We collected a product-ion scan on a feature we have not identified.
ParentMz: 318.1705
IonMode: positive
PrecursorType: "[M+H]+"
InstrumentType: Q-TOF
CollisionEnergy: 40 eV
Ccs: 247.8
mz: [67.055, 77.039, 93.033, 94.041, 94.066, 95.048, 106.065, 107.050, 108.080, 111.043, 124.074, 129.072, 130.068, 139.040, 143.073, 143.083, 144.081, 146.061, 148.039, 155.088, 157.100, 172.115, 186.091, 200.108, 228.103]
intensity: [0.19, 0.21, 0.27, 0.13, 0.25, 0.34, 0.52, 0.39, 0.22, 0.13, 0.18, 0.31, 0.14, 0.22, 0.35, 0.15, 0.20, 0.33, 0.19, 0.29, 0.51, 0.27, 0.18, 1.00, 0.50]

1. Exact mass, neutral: 317.1627
2. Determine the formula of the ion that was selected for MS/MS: C18H24NO4+
3. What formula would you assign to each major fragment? 228.103 C14H14NO2+, 200.108 C13H14NO+, 106.065 C7H8N+
4. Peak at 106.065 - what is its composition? C7H8N+
5. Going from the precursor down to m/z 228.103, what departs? C4H10O2
6. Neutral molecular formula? C18H23NO4
7. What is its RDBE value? 8
8. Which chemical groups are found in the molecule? carboxylic acid, amide, benzene ring
9. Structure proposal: O=C(O)C1CCC(C(=O)Nc2cccc(COCC3CC3)c2)C1
10. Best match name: (1S,3R)-3-({3-[(cyclopropylmethoxy)methyl]phenyl}carbamoyl)cyclopentane-1-carboxylic acid
